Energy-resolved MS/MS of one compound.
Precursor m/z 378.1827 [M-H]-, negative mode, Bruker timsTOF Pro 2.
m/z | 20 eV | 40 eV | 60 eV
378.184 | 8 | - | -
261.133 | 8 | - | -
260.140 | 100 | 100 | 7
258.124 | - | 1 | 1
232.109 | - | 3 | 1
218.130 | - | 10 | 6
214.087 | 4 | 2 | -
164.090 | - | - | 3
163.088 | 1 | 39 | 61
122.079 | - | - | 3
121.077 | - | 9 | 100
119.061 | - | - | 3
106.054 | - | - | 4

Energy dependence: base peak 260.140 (C14H18N3O2-) at low CE -> 121.077 (C7H9N2-) at high CE.
formula: C22H25N3O3
smiles: N1(C(=O)Cc2ccccc2)CCCC1C(=O)Nc1cccc(N(C)C(C)=O)c1
